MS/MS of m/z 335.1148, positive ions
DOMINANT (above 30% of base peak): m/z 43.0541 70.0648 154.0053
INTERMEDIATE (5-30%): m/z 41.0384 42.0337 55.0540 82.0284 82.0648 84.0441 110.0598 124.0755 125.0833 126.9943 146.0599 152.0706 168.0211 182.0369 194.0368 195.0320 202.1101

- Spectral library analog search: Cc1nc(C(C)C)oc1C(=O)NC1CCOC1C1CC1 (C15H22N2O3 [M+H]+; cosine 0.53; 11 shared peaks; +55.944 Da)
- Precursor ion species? [M+H]+
- Formula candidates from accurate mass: C11H14N10OS (+0.7 ppm), C17H19ClN2O3 (-2.7 ppm), C10H24ClFN4OS2 (+3.3 ppm), C11H22F3N2O2PS (-4.9 ppm); 40 CHNOPSFCl formulas within 5 ppm
- What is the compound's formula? C17H19ClN2O3
- The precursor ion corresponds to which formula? C17H20ClN2O3+
- Predicted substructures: amide, benzene ring, aryl chloride
- Give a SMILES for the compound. c1(C(C)C)nc(C)c(C(=O)N2CC(C)Oc3c(Cl)cccc32)o1
- Instrument: Orbitrap ID-X
- Collision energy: NCE 60%
